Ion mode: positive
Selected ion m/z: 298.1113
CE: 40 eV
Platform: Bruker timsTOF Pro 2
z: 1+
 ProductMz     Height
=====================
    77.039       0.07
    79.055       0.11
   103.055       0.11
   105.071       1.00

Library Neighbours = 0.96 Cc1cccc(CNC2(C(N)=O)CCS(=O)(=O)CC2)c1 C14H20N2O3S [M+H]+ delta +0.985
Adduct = [M+H]+
Formula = C14H19NO4S
Precursor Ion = C14H20NO4S+
Fragments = 105.071 C8H9+; 103.055 C8H7+; 79.055 C6H7+; 77.039 C6H5+
Name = 1-(2-phenylethanesulfonyl)piperidine-4-carboxylic acid
Smiles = O=C(O)C1CCN(S(=O)(=O)CCc2ccccc2)CC1
